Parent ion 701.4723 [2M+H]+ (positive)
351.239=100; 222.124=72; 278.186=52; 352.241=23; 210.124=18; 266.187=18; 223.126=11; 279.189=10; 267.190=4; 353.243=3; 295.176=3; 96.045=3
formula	C18H30N4O3
fragments	351.239 C18H31N4O3+, 278.186 C15H24N3O2+, 266.187 C14H24N3O2+, 222.124 C11H16N3O2+, 210.124 C10H16N3O2+
groups	amide, lactam, methoxy, pyrazole
smiles	CCC(=O)NCC1CC(=O)N(C(C)(C)C)C1c1cnn(CCOC)c1
instrument	Bruker timsTOF Pro 2
collision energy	stepped 20/40/60 eV
ccs	280.7
